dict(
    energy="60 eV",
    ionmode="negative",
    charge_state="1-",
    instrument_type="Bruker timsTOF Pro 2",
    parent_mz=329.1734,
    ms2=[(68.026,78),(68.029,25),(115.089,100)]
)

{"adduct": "[M-H]-", "candidate_formulas": "C16H22N6O2 (+0.8 ppm), C15H27ClN4O2 (-4.8 ppm), C16H27FN2O2S (+8.9 ppm); 34 CHNOPSFCl formulas within 10 ppm", "formula": "C16H22N6O2", "precursor_ion": "C16H21N6O2-", "fragments": "115.089 C5H11N2O-; 68.026 C2H2N3-", "groups": "amide; urea; benzene ring", "smiles": "CC(C)C(NC(N)=O)C(=O)NCc1ccccc1Cn1cncn1"}
